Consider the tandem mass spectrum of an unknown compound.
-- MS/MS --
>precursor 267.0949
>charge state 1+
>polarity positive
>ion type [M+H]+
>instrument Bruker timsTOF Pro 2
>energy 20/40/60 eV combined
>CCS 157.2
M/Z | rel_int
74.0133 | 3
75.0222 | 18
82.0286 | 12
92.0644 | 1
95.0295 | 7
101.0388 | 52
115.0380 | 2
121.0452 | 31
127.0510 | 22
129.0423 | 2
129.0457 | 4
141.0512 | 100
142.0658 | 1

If [M+H]+ is correct, the neutral compound is 267.0949 - 1.0073 = 266.0876 Da.
Accurate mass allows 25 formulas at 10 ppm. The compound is C13H12F2N2O2 (+3.5 ppm, 8 rings plus double bonds).
Fragment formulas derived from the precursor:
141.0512 C8H7F2+, loss of C5H6N2O2
127.0510 C5H7N2O2+, loss of C8H6F2
121.0452 C8H6F+, loss of C5H7FN2O2
101.0388 C8H5+, loss of C5H8F2N2O2
95.0295 C6H4F+, loss of C7H9FN2O2
82.0286 C4H4NO+, loss of C9H9F2NO
75.0222 C6H3+, loss of C7H10F2N2O2
These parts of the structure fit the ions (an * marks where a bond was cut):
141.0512 *C(C)c1ccc(F)cc1F
127.0510 *NC(=O)c1cc(C)no1
82.0286 *c1cc(C)no1
All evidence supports C13H12F2N2O2 with the connectivity c1c(F)ccc(C(C)NC(=O)c2cc(C)no2)c1F.
Similar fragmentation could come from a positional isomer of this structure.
